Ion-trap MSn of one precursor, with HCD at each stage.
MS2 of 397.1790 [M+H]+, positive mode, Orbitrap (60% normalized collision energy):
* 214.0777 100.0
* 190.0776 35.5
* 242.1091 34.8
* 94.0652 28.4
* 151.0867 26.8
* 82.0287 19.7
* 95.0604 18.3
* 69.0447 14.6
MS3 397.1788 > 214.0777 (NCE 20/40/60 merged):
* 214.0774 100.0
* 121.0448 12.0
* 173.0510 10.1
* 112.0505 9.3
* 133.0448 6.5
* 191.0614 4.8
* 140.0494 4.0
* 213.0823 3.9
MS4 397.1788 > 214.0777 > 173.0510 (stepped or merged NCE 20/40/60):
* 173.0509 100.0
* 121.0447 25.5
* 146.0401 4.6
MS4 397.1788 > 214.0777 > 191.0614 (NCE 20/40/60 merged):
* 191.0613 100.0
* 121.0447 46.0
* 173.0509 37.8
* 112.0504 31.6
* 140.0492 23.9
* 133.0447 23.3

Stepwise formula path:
C20H22FN6O2+ -(C8H13N3O2)-> C12H9FN3+ -(C2H3N)-> C10H6FN2+
formula	C20H21FN6O2
smiles	Cn1c(N2CCC(Nc3nccc(-c4ccccc4F)n3)C2)cc(=O)n(C)c1=O
